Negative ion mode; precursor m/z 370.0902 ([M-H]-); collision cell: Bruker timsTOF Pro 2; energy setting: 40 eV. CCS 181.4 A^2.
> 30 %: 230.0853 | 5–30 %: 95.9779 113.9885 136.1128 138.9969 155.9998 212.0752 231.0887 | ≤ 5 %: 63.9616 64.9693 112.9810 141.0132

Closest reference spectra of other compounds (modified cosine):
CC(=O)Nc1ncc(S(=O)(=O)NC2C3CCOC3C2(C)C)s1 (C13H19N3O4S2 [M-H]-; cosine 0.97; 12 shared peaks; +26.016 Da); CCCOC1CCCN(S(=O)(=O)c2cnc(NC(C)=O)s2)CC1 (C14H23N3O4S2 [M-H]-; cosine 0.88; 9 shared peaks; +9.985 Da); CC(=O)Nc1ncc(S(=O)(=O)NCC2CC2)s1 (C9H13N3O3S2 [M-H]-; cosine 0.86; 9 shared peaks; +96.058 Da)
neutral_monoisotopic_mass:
371.0973
Anyone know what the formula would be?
C15H21N3O4S2
Molecular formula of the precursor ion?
C15H20N3O4S2-
Key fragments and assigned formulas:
230.0853 C10H16NO3S-; 212.0752 C10H14NO2S-; 138.9969 C5H3N2OS-; 136.1128 C9H14N-; 64.9693 HO2S-
Connectivity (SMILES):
CC(=O)Nc1ncc(S(=O)(=O)NC2C3CCOC3C23CCCC3)s1
